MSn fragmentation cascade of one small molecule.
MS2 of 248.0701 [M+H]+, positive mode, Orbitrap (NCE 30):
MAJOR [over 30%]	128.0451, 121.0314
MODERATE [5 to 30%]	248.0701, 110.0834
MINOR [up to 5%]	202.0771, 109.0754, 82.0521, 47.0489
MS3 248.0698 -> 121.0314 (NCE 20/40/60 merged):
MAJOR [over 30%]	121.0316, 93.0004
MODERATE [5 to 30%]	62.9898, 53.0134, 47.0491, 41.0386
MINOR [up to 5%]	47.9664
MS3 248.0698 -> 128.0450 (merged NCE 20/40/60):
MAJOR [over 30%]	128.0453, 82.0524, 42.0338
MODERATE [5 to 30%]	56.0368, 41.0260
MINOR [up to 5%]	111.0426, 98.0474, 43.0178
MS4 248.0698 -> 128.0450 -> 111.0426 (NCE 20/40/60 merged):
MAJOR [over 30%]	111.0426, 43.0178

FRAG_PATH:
C8H14N3O4S+ -(C4H5N3O2)-> C4H9O2S+
C8H14N3O4S+ -(C4H8O2S)-> C4H6N3O2+ -(HO)-> C4H5N3O+
Formula: C8H13N3O4S
Class: Organoheterocyclic compounds > Azoles > Imidazoles
Smiles: CCS(=O)(=O)CCn1c([N+](=O)[O-])cnc1C
Name: tinidazole
